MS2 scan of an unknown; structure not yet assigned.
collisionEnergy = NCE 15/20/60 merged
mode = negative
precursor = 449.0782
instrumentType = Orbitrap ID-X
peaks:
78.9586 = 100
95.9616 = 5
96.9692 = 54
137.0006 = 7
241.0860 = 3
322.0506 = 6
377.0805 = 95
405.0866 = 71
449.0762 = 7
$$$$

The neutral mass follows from [M-H]- as 449.0782 + 1.0073 = 450.0855 Da.
Accurate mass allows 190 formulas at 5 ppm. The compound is C17H16FN6O6P (+0.4 ppm, 13 rings plus double bonds).
Breaking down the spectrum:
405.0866 C16H15FN6O4P-, loss of carbon dioxide (CO2)
96.9692 H2O4P-, loss of C17H13FN6O2; dihydrogen phosphate
95.9616 HO4P-, loss of C17H14FN6O2
78.9586 O3P-, loss of C17H15FN6O3; metaphosphate
Cleavage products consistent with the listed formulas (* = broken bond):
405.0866 *C(COP(=O)(O)O)CN(*)c1ccc(-c2ccc(-c3nnn(C)n3)nc2)c(F)c1
96.9692 *OP(=O)(O)O
95.9616 *OP(=O)(O)O
78.9586 *P(=O)(O)O
Compound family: Phenylpyridines
The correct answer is Tedizolid phosphate, C17H16FN6O6P, SMILES Cn1nnc(-c2ccc(-c3ccc(N4CC(COP(=O)(O)O)OC4=O)cc3F)cn2)n1.
